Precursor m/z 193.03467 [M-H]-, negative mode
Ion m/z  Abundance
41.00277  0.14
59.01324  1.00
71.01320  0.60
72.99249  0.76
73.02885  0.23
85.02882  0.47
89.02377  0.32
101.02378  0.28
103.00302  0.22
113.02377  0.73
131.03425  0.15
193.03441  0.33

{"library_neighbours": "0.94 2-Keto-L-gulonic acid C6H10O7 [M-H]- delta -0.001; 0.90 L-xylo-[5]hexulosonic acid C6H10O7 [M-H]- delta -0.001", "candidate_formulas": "C7H9ClF2N2 (-1.5 ppm), C5H5F3N4O (+2.1 ppm), C7H11FO3S (+3.4 ppm), C6H10O7 (-3.6 ppm)", "formula": "C6H10O7", "np_class": "Carbohydrates; Saccharides", "smiles": "O=C(O)C1OC(O)C(O)C(O)C1O", "name": "D-GalA", "reported_from": "Solanum lycopersicum, Eremurus turkestanicus, Eremurus roseolus and 2 more", "instrument": "Orbitrap ID-X", "collision_energy": "merged NCE 20/30/60"}
